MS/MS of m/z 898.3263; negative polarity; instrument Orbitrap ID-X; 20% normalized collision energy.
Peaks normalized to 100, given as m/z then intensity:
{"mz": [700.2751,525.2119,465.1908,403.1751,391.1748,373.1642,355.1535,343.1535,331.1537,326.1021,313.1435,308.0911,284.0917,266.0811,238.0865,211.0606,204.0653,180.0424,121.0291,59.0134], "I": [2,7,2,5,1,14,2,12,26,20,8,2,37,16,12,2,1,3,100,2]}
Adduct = [M+HCOO]-
Formula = C47H51NO14
Smiles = CC(=O)OC1C(=O)C2(C)C(O)CC3OCC3(OC(C)=O)C2C(OC(=O)c2ccccc2)C2(O)CC(OC(=O)C(O)C(NC(=O)c3ccccc3)c3ccccc3)C(C)=C1C2(C)C
Name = 7-Epitaxol
Main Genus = Taxus
